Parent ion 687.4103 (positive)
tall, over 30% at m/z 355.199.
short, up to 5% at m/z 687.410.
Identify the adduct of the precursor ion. [2M+Na]+
Which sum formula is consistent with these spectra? C19H28N2O3
Instrument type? Bruker timsTOF Pro 2
Collision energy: 20 eV
CCS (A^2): 266.1
